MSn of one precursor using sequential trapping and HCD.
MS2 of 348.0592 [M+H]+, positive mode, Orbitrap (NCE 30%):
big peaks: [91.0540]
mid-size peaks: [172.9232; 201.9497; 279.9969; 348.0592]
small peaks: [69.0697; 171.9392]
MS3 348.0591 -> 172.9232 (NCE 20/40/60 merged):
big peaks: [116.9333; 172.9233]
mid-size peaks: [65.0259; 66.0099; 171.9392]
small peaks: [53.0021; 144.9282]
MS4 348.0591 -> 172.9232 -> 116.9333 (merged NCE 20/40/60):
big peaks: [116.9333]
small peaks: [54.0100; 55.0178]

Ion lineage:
C17H19BrNO2+ -(C12H17N)-> C5H2BrO2+ -(C2O2)-> C3H2Br+
FORMULA: C17H18BrNO2
SMILES: O=C(c1ccc(Br)o1)N(Cc1ccccc1)CC1CCC1
